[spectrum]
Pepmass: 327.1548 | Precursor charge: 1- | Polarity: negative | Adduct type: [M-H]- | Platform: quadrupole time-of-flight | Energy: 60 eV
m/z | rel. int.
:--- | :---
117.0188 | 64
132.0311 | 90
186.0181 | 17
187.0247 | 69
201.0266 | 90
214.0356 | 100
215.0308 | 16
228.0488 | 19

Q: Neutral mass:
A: 328.1623
Q: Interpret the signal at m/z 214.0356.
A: C7H3F3N5-
Q: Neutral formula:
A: C14H19F3N6
Q: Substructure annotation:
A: tertiary amine; aniline nitrogen; imidazole; pyrimidine; trifluoromethyl
Q: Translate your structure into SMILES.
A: FC(F)(F)c1nc(NCCN2CCCCCC2)c2nc[nH]c2n1
